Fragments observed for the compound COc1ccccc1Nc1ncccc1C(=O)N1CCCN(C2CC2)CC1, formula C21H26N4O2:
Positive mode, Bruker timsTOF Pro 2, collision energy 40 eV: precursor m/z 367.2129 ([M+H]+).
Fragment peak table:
weak [below 5%]: 141.139. medium [5-30%]: 184.064. strong [above 30% of base peak]: 212.059, 227.083.
CCS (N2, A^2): 187.0
